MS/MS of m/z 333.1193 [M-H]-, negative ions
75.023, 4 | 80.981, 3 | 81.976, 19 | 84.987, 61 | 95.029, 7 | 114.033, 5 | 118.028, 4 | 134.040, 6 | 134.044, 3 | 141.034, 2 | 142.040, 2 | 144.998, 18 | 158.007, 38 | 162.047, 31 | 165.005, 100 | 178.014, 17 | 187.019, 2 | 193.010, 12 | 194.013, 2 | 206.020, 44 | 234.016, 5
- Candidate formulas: C16H19FN4OS (+0.6 ppm), C9H16F2N10S (+5.3 ppm), C8H15F5N8O (-6.9 ppm); 64 CHNOPSFCl formulas within 10 ppm
- Top-ranked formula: C16H19FN4OS
- Assign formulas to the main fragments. 234.016 C10H5FN3OS-, 206.020 C9H5FN3S-, 162.047 C8H5FN3-, 84.987 C2HN2S-, 81.976 C3NS-
- SMILES: O=C(CSc1nnc(-c2ccccc2F)[nH]1)N1CCCCCC1
- Instrument: Bruker timsTOF Pro 2
- Energy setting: 60 eV
- Collision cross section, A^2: 179.1
